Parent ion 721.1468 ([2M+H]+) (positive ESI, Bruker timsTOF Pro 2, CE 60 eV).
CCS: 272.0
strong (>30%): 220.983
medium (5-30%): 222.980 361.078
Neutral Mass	360.0699
Formula	C18H17ClN2O2S
